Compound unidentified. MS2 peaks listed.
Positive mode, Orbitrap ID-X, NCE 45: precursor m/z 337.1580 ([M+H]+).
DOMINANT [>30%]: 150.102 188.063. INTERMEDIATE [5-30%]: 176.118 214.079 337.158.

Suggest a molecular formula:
C15H18F2N6O
Annotated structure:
Cc1cc(C)nc(N2CCN(c3nc(C(F)F)cc(=O)[nH]3)CC2)n1
